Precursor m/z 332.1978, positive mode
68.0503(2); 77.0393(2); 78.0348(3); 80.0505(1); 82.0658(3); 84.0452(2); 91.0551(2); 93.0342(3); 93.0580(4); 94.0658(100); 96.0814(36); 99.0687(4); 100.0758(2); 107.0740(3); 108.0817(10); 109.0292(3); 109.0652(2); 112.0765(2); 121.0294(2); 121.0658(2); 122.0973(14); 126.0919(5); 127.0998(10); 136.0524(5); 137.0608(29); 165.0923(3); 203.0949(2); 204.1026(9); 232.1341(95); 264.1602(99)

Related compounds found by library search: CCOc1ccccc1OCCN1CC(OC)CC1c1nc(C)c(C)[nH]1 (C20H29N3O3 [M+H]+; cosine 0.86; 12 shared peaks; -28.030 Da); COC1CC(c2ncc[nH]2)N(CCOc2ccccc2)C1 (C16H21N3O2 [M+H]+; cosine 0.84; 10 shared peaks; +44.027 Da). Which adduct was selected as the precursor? [M+H]+. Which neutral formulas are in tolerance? C17H30ClNO3 (-2.7 ppm), C18H25N3O3 (+2.8 ppm), C16H27F2N3S (+3.5 ppm), C11H22FN9O2 (+7.5 ppm); 23 CHNOPSFCl formulas within 10 ppm. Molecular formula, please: C18H25N3O3. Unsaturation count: 8. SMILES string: CCOc1ccccc1OCCN1CC(OC)CC1c1ncc[nH]1. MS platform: Bruker timsTOF Pro 2. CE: 40 eV. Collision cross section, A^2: 174.8.
